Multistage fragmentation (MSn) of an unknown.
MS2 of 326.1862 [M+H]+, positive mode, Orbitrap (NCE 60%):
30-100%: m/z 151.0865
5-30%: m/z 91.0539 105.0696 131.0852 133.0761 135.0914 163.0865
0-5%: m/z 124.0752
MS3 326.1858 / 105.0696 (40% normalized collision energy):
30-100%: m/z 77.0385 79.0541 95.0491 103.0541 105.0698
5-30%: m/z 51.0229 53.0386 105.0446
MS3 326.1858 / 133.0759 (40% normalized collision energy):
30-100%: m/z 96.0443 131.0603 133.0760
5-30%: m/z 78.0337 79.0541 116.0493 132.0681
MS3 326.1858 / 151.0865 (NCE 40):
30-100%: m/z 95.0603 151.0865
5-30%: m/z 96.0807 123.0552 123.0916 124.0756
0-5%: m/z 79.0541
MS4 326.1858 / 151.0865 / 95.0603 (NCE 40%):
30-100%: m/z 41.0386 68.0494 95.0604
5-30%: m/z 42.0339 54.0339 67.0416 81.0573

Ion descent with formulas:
C19H24N3O2+, minus C11H15N3O2 gives C8H9+
C19H24N3O2+, minus C11H15NO2 gives C8H9N2+
C19H24N3O2+, minus C11H13NO gives C8H11N2O+, minus C3H4O gives C5H7N2+
1. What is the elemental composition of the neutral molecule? C19H23N3O2
2. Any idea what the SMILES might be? O=C(Cn1cnc2c(c1=O)CCCC2)NCCCc1ccccc1
